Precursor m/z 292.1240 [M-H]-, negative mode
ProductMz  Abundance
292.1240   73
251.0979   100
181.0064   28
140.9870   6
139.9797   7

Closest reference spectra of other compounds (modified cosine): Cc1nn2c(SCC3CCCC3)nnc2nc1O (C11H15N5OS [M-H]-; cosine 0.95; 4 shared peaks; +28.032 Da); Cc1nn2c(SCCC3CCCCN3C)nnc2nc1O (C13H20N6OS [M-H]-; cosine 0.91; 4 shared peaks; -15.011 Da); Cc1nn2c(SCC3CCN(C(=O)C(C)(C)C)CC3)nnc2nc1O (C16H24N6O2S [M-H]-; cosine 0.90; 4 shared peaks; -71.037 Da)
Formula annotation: C13H19N5OS
Annotated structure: n1nc(SCC2CCCCCC2)n2nc(C)c(O)nc12
Identify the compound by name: 3-[(cycloheptylmethyl)sulfanyl]-6-methyl-[1,2,4]triazolo[4,3-b][1,2,4]triazin-7-ol
Which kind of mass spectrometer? Bruker timsTOF Pro 2
Collision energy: 20 eV
CCS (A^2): 173.0
